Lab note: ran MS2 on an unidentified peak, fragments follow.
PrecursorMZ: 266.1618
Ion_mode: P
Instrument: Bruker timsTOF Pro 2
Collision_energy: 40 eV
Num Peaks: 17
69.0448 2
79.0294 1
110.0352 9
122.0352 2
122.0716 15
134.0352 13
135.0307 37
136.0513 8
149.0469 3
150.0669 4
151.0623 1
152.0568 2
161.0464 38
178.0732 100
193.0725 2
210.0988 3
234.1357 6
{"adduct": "[M+H]+", "formula": "C12H19N5O2", "smiles": "COCCN(CC(C)C)c1nc(=O)c2cn[nH]c2[nH]1", "name": "6-[(2-methoxyethyl)(2-methylpropyl)amino]-1H,4H,7H-pyrazolo[3,4-d]pyrimidin-4-one"}
